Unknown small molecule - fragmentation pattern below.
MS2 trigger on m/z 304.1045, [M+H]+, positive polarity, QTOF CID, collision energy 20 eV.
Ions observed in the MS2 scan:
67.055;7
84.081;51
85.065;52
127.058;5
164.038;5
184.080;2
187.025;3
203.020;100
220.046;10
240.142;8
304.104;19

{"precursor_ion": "C13H22NO3S2+", "formula": "C13H21NO3S2", "smiles": "CC(C)(C)c1ccc(S(=O)(=O)NC2CCCOC2)s1"}
